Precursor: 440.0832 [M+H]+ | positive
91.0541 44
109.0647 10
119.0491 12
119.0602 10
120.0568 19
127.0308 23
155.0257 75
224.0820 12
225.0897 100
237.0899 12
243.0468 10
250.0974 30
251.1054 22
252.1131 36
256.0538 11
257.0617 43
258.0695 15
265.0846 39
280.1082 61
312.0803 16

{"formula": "C22H18ClN3O3S", "fragments": "312.0803 C16H14N3O2S+, 280.1082 C16H14N3O2+, 258.0695 C13H12N3OS+, 252.1131 C15H14N3O+, 250.0974 C15H12N3O+, 155.0257 C8H8ClO+, 127.0308 C7H8Cl+, 91.0541 C7H7+", "smiles": "CC(Oc1cccc(Cl)c1)C(=O)Nc1ccc2c(c1)Sc1ncccc1C(=O)N2C", "name": "2-(3-chlorophenoxy)-N-(6-methyl-5-oxo-5,6-dihydropyrido[2,3-b][1,5]benzothiazepin-9-yl)propanamide", "instrument": "Orbitrap ID-X", "collision_energy": "NCE 60"}
